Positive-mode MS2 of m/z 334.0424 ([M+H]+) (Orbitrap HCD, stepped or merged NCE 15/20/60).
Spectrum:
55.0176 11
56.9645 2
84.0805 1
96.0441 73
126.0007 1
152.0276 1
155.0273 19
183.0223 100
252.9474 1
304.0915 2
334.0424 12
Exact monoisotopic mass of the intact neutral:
333.0354
Can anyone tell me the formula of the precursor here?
C13H12N5O2S2+
Fragment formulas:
183.0223 C7H7N2O2S+, 155.0273 C6H7N2OS+
What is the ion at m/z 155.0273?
C6H7N2OS+
Precursor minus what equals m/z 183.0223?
C6H5N3S
From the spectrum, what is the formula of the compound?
C13H11N5O2S2
Calc. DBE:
11
Structural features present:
amide; thioether; benzene ring; pyrimidine
What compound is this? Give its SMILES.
Cc1cc(=O)nc(SCC(=O)Nc2cccc3nsnc23)[nH]1
